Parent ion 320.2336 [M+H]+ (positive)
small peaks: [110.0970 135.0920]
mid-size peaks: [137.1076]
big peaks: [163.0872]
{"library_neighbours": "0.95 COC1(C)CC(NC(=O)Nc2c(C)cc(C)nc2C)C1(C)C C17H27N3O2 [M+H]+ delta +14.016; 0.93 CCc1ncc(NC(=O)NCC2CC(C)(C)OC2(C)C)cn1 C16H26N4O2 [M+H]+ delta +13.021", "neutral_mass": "319.2260", "formula": "C18H29N3O2", "precursor_ion": "C18H30N3O2+", "fragments": "163.0872 C9H11N2O+, 137.1076 C8H13N2+", "smiles": "Cc1cc(C)c(NC(=O)NC(C)(CO)C2CCCCC2)c(C)n1", "name": "1-(2-cyclohexyl-1-hydroxypropan-2-yl)-3-(2,4,6-trimethylpyridin-3-yl)urea", "instrument": "Bruker timsTOF Pro 2", "collision_energy": "40 eV", "ccs": "182.2"}
